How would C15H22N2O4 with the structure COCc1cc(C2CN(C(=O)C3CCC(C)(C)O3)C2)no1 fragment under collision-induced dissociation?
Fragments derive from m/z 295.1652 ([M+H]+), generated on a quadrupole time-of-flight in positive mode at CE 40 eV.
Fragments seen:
Short	109.0765 / 109.0661 / 108.0456 / 95.0610 / 92.0504 / 82.0654 / 82.0293 / 77.0388
Medium	169.0977 / 99.0814 / 80.0497 / 79.0546
Tall	140.0715 / 81.0704
CCS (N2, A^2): 173.4
